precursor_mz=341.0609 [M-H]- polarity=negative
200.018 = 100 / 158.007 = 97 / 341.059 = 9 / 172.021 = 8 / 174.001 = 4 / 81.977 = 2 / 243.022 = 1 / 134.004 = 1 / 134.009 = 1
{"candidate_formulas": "C17H14N2O4S (+2.2 ppm), C9H19ClN6O2S2 (-5.2 ppm), C17H17ClF2OS (+7.3 ppm), C10H19N2O7PS (+9.1 ppm); 110 CHNOPSFCl formulas within 10 ppm", "formula": "C17H14N2O4S", "fragments": "200.018 C11H6NOS-; 172.021 C10H6NS-", "smiles": "O=C(NCC1CCOC1=O)c1ccc(-c2nc3ccccc3s2)o1", "instrument": "Bruker timsTOF Pro 2", "collision_energy": "20/40/60 eV combined", "ccs": "186.3"}
